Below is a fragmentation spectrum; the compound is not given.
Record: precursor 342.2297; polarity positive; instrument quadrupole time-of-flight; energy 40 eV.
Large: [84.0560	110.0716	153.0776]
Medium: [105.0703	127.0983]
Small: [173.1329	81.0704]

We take [M+H]+, so the intact neutral weighs 342.2297 - 1.0073 = 341.2224 Da.
Accurate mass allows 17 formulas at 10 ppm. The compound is C19H27N5O (+2.5 ppm, 9 rings plus double bonds).
Peak-by-peak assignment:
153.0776 C6H9N4O+, loss of C13H19N
127.0983 C5H11N4+, loss of C14H17NO
110.0716 C5H8N3+, loss of C14H20N2O
105.0703 C8H9+, loss of C11H19N5O
84.0560 C3H6N3+, loss of C16H22N2O
These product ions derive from Cc1cccc(C2(CNC(=O)NC(C)c3nncn3C)CCCC2)c1, molecular formula C19H27N5O.
